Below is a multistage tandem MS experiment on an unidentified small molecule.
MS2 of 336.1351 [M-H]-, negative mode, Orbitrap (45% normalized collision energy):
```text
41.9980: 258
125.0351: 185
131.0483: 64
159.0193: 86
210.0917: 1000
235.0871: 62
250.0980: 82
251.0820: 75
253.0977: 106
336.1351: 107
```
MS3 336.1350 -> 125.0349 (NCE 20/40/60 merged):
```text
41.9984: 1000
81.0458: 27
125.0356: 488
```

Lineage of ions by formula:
C19H18N3O3- -(C14H13NO)-> C5H5N2O2-
What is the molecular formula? C19H19N3O3
Putative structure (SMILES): Cc1ccccc1C(=O)Nc1ccc(C(=O)NNC(=O)C2CC2)cc1
